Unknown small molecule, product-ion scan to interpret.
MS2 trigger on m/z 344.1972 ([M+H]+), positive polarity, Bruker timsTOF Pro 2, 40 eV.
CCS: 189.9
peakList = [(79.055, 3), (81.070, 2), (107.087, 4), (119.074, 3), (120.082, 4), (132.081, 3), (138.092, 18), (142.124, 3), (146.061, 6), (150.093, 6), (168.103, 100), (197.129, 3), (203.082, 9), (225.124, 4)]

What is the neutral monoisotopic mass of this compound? 343.1896. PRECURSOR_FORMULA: C19H26N3O3+. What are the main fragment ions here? 203.082 C11H11N2O2+, 168.103 C9H14NO2+, 150.093 C9H12NO+, 146.061 C9H8NO+, 138.092 C8H12NO+. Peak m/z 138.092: C8H12NO+. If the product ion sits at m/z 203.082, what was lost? C8H15NO. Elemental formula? C19H25N3O3. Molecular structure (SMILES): C1CN(C(=O)CNC(=O)N2CCC3(CCOCC3)C2)c2ccccc21.
